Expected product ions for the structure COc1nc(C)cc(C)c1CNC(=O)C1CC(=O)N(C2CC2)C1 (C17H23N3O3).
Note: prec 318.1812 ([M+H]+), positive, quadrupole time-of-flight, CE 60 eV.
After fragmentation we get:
77.0386/45.7 C6H5+
79.0541/22.0 C6H7+
80.0493/7.4 C5H6N+
91.0544/29.0 C7H7+
92.0500/7.4 C6H6N+
93.0701/36.4
94.0669/13.3 C6H8N+
103.0547/6.2 C8H7+
106.0654/38.2 C7H8N+
107.0735/58.4 C7H9N+
118.0655/6.6 C8H8N+
120.0812/100.0 C8H10N+
122.0969/42.1 C8H12N+
135.0685/13.8 C8H9NO+
138.0915/12.7 C8H12NO+
150.0920/26.5 C9H12NO+
CCS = 165.9
